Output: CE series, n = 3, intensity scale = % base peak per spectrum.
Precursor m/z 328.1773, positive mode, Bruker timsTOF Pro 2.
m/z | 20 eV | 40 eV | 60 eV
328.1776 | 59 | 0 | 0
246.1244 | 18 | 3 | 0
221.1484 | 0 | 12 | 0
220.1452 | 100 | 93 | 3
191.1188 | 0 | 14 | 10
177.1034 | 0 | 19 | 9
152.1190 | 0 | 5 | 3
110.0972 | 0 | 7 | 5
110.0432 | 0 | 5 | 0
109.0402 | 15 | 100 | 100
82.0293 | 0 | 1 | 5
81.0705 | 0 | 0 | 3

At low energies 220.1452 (C12H18N3O+) dominates the spectrum; 109.0402 (C5H5N2O+) does so at high energies.
Adduct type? [M+H]+
Annotate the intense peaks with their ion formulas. 246.1244 C13H16N3O2+, 220.1452 C12H18N3O+, 191.1188 C11H15N2O+, 177.1034 C10H13N2O+, 109.0402 C5H5N2O+
Composition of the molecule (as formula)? C17H21N5O2
Can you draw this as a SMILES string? Cc1[nH]ncc1C(=O)N1CC2CCCC2(c2nnc(C3CC3)o2)C1
